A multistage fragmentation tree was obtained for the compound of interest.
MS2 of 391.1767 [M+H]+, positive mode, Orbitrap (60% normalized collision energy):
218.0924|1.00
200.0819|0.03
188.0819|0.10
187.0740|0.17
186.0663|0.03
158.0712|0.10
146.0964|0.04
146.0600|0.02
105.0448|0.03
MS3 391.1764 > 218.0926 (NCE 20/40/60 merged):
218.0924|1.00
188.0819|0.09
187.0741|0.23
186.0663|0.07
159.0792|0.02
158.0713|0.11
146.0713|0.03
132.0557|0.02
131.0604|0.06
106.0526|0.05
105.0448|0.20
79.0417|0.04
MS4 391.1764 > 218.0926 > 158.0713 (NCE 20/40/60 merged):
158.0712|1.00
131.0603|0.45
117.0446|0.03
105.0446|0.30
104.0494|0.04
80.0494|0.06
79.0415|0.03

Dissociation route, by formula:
C22H23N4O3+ -(C11H11NO)-> C11H12N3O2+ -(C2H4O2)-> C9H8N3+
formula: C22H22N4O3
smiles: COCc1cc(=O)n(CC(=O)Nc2ccc3c(c2)CCC3)c(-c2ccncc2)n1
